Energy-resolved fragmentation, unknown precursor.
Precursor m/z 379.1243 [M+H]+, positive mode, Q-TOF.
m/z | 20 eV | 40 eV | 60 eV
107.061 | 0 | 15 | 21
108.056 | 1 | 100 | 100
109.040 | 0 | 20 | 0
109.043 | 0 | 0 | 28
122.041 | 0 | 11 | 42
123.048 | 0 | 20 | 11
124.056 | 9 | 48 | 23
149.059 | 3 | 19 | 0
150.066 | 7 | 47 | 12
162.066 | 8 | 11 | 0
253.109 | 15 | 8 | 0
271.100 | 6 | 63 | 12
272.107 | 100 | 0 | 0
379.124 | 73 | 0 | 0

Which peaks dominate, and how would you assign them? 271.100 C14H12FN4O+, 253.109 C14H13N4O+, 162.066 C8H8N3O+, 150.066 C7H8N3O+, 124.056 C7H7FN+, 122.041 C7H5FN+, 108.056 C5H6N3+
Which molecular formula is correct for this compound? C17H19FN4O3S
Q: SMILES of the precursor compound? CC(C)S(=O)(=O)N(Cc1cc(-c2cnn(C)c2)no1)c1ccccc1F
